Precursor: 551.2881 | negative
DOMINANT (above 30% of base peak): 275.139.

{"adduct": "[2M-H]-", "formula": "C15H20N2O3", "fragments": "275.139 C15H19N2O3-", "instrument": "Bruker timsTOF Pro 2", "collision_energy": "40 eV", "ccs": "245.6"}
